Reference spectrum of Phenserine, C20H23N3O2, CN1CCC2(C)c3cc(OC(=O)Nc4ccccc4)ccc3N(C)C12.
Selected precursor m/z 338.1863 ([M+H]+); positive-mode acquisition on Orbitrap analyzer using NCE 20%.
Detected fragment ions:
major: 162.0914	281.1288 | moderate: 176.1073	295.1446 | minor: 188.1073
